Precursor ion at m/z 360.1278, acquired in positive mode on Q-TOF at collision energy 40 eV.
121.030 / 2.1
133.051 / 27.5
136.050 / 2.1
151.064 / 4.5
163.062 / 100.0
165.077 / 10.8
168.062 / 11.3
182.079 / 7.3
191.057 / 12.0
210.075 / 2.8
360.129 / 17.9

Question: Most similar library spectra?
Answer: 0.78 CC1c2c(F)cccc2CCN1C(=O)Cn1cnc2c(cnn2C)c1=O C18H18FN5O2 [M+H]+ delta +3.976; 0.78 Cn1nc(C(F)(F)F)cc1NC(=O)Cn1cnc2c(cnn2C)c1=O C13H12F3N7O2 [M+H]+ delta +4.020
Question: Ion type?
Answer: [M+H]+
Question: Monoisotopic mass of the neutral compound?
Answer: 359.1194
Question: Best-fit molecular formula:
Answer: C17H15F2N5O2
Question: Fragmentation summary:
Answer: 191.057 C8H7N4O2+, 168.062 C9H8F2N+, 165.077 C7H9N4O+, 163.062 C7H7N4O+, 133.051 C6H5N4+
Question: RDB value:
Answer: 12
Question: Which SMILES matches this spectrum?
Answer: c12cnn(C)c1ncn(CC(=O)N1CCc3c(F)ccc(F)c3C1)c2=O
